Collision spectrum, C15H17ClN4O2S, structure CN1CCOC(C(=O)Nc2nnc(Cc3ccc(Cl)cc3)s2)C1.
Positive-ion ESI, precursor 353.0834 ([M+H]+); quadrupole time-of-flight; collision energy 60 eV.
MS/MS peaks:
peak 100.076 / 100, peak 125.016 / 47, peak 70.066 / 47, peak 72.082 / 24, peak 114.013 / 9, peak 75.002 / 7, peak 85.053 / 5, peak 226.021 / 5, peak 89.040 / 3, peak 72.046 / 3
